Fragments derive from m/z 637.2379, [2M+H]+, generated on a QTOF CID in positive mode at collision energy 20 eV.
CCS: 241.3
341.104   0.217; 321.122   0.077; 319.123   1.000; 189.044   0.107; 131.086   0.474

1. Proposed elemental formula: C15H18N4O2S
2. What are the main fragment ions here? 189.044 C5H9N4O2S+; 131.086 C10H11+
3. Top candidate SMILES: CS(=O)c1nncn1CC(=O)NC(c1ccccc1)C1CC1
